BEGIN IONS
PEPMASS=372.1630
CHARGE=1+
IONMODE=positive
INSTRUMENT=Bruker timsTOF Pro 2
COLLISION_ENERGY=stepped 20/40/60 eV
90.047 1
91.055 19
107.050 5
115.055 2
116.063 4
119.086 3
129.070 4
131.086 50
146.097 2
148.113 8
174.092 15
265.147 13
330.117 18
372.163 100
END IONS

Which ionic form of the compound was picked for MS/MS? [M+H]+
Precursor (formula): C21H26NO3S+
What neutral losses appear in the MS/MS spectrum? C3H6 (propene) to 330.117
Identify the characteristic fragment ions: 91.055 = benzyl/tropylium
What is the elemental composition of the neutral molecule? C21H25NO3S
Anyone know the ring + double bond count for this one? 10
Anyone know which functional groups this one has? amide, sulfone, benzene ring
Structure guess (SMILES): CC1Cc2ccccc2CN1C(=O)Cc1ccc(S(=O)(=O)C(C)C)cc1
